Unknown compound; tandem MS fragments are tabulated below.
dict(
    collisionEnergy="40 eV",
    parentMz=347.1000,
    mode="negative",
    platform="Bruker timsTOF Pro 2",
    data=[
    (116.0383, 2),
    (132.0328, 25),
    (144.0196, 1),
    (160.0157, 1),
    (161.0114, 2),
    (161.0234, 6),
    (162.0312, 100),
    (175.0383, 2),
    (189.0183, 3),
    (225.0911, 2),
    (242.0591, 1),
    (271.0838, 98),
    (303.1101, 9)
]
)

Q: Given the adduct [M-H]-, what is the neutral mass? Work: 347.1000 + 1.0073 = 348.1073 Da.
Within 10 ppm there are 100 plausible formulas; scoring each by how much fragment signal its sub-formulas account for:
C14H22FN2O3PS 0.0 ppm, 100%
C15H16N4O6 +0.8 ppm, 100%
C16H12N8O2 -3.0 ppm, 100%
C18H15F3N2O2 -3.7 ppm, 99%
The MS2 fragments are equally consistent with C15H16N4O6 and with C16H12N8O2; C15H16N4O6 is the formula (+0.8 ppm, RDBE 10).
Fragment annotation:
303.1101 C14H15N4O4-, loss of carbon dioxide (CO2)
271.0838 C13H11N4O3-, loss of C2H4O3
162.0312 C7H4N3O2-, loss of C8H11NO4
132.0328 C7H4N2O-, loss of C8H11N2O5
Explained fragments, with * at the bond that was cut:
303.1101 *C1(COC)CCN(C(=O)c2n[nH]c3ccc([N+](=O)[O-])cc23)C1
271.0838 *CC1(*)CCN(C(=O)c2n[nH]c3ccc([N+](=O)[O-])cc23)C1
162.0312 *c1n[nH]c2ccc([N+](=O)[O-])cc12
Everything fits COCC1(C(=O)O)CCN(C(=O)c2n[nH]c3ccc([N+](=O)[O-])cc23)C1, a C15H16N4O6 molecule.
